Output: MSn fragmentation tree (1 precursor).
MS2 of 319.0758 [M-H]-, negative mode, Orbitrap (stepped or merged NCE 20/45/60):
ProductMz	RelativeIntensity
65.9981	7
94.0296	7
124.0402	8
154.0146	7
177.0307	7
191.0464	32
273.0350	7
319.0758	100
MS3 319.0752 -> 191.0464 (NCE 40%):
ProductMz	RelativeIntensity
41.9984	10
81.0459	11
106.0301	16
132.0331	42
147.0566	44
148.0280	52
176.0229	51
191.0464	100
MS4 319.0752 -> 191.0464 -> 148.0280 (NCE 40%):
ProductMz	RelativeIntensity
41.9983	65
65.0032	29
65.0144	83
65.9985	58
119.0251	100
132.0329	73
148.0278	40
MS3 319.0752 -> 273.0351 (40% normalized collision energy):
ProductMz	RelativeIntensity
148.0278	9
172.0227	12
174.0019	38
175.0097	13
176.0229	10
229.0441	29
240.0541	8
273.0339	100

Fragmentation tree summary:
C15H15N2O4S- -(C6H8OS)-> C9H7N2O3- -(C2H3O)-> C7H4N2O2-
C15H15N2O4S- -(C2H6O)-> C13H9N2O3S-
- Molecular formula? C15H16N2O4S
- Best-matching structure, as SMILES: COc1cc(=O)[nH]cc1C(=O)N1CCOC(c2ccsc2)C1
